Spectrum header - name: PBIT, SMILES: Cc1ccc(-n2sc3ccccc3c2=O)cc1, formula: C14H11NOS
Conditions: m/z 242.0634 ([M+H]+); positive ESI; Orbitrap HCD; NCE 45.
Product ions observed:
mz 242.0641 abund 417 C14H12NOS+
mz 227.0407 abund 197 C13H9NOS+
mz 209.0842 abund 96
mz 201.0375 abund 90
mz 199.0455 abund 114 C12H9NS+
mz 164.0169 abund 480
mz 150.0012 abund 487 C7H4NOS+
mz 136.0219 abund 148
mz 135.9980 abund 68
mz 109.0109 abund 109
mz 107.0494 abund 259
mz 106.0653 abund 999
mz 105.0337 abund 83
mz 95.0493 abund 114
mz 91.0544 abund 191 C7H7+
mz 79.0543 abund 600 C6H7+
